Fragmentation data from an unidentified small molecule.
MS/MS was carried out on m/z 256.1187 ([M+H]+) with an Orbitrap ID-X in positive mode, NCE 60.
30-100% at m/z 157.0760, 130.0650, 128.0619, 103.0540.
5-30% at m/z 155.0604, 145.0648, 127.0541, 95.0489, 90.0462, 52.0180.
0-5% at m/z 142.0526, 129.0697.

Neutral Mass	255.1120
Precursor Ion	C13H14N5O+
Formula	C13H13N5O
Smiles	OCc1cn(Cc2ccc(-n3cccn3)cc2)nn1
